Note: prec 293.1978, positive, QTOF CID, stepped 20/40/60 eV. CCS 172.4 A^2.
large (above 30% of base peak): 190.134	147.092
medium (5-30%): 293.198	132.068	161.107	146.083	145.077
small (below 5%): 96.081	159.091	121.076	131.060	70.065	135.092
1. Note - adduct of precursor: [M+H]+
2. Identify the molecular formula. C15H24N4O2
3. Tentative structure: C1CC(c2nccc(C)n2)CCN1CCC(=O)N(C)OC
